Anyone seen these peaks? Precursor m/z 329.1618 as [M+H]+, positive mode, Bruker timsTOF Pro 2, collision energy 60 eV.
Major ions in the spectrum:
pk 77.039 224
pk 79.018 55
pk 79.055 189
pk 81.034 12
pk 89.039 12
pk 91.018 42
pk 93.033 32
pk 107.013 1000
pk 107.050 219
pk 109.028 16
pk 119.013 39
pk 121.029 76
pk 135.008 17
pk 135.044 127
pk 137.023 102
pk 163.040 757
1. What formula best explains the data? C17H20N4O3
2. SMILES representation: Cn1cnnc1C1CCN(C(=O)c2cccc3c2OCCO3)CC1
3. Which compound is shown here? 1-(2,3-dihydro-1,4-benzodioxine-5-carbonyl)-4-(4-methyl-4H-1,2,4-triazol-3-yl)piperidine
